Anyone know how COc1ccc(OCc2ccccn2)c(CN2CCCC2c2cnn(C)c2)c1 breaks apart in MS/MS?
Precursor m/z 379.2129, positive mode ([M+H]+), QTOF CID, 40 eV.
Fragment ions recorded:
Strong	197.084 213.079 228.102 [C14H14NO2+]
Medium	92.050 [C6H6N+] 196.076 [C13H10NO+] 200.108 [C13H14NO+] 211.100 212.071 [C13H10NO2+]
CCS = 184.0
